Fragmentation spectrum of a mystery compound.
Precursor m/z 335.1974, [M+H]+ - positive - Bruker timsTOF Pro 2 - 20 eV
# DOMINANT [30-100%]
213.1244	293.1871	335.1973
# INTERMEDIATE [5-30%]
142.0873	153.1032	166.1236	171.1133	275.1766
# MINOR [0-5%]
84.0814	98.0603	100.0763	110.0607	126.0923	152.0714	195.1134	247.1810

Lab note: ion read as [M+H]+, so M = 335.1974 - 1.0073 = 334.1901 Da.
29 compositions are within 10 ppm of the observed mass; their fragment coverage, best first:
C18H26N2O4 +2.6 ppm, 100%
C12H27N6O3P +5.7 ppm, 100%
C11H23FN8O3 +7.2 ppm, 100%
C11H26N8O2S +0.5 ppm, 99%
Candidate C18H26N2O4 preferred (+2.6 ppm, RDBE 7); candidates such as C12H27N6O3P achieve the same coverage only with more heteroatom kinds.
Fragment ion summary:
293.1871 C16H25N2O3+, loss of ketene (C2H2O)
275.1766 C16H23N2O2+, loss of C2H4O2
213.1244 C10H17N2O3+, loss of C8H10O
195.1134 C10H15N2O2+, loss of C8H12O2
171.1133 C8H15N2O2+, loss of C10H12O2
166.1236 C10H16NO+, loss of C8H11NO3
153.1032 C8H13N2O+, loss of C10H14O3
142.0873 C7H12NO2+, loss of C11H15NO2
110.0607 C6H8NO+, loss of C12H19NO3
Rough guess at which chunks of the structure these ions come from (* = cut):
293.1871 *N1CCCC(O)(C(=O)NCCOc2cc(C)cc(C)c2)C1
275.1766 *N1CCCC(*)(C(=O)NCCOc2cc(C)cc(C)c2)C1
213.1244 *CCNC(=O)C1(O)CCCN(C(C)=O)C1
195.1134 *CCNC(=O)C1(*)CCCN(C(C)=O)C1
Confirmed: CC(=O)N1CCCC(O)(C(=O)NCCOc2cc(C)cc(C)c2)C1 (C18H26N2O4).
